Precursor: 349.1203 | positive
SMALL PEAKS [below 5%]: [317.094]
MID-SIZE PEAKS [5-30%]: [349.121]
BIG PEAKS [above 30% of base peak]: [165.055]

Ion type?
[M+H]+
Uncharged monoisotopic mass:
348.1121
Possible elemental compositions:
C17H17FN2O5 (+2.5 ppm), C11H19F3N2O7 (-4.1 ppm), C11H26Cl2N4O2S (-6.7 ppm), C12H26ClO7P (+7.3 ppm); 94 CHNOPSFCl formulas within 10 ppm
Which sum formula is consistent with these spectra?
C17H17FN2O5
Title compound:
methyl N-[5-(2,5-dimethoxybenzamido)-2-fluorophenyl]carbamate
Which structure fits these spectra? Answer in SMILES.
COC(=O)Nc1cc(NC(=O)c2cc(OC)ccc2OC)ccc1F
Instrument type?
Bruker timsTOF Pro 2
Energy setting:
20 eV
Collision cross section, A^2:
182.7
